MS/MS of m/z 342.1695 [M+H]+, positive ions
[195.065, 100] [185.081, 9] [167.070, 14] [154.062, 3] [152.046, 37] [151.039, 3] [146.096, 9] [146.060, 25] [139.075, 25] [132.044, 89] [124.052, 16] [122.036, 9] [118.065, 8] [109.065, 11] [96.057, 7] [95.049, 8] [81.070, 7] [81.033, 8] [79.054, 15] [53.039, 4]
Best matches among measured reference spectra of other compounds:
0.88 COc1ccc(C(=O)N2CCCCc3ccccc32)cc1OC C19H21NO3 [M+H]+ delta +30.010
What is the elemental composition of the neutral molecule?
C20H23NO4
Write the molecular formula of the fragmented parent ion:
C20H24NO4+
Canonical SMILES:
COc1cc(C(=O)N2c3ccccc3CCC2C)cc(OC)c1OC
Which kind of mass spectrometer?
Orbitrap ID-X
Which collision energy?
NCE 60%
